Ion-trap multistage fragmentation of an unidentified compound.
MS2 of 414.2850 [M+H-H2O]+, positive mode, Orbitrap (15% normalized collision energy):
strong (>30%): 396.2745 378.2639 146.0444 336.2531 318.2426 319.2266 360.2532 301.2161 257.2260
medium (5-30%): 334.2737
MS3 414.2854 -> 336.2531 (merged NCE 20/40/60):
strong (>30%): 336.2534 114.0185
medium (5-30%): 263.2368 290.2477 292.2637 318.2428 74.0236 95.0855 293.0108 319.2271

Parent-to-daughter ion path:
C22H40NO6+ -(C2H6O3)-> C20H34NO3+
Predicted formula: C22H41NO7
What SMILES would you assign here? CCCCCCC(O)CCCCCCC=CC(O)C(OC(C)=O)C(O)C(N)C(=O)O
What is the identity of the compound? Fumifungin
What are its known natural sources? Aspergillus fumigatus
